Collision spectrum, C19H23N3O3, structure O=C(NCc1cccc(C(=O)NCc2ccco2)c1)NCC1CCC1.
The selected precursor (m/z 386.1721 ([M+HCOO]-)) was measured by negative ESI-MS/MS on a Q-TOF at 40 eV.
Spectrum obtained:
120.045[4]; 149.072[25]; 175.050[4]; 229.099[100]; 255.077[14]; 255.080[5]; 340.172[6]; 340.176[3]; 341.168[3]
Ion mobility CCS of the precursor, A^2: 195.4
